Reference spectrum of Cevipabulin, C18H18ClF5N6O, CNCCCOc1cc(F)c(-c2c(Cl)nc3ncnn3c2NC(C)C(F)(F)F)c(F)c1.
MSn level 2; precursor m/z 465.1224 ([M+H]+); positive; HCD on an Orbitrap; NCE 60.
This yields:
358.073 ... 12
262.054 ... 8 C11H6F2N5O+
261.046 ... 48
235.043 ... 21
168.025 ... 11
95.035 ... 4
72.080 ... 100 C4H10N+
70.065 ... 3 C4H8N+
57.057 ... 5 C3H7N+
44.049 ... 28 C2H6N+
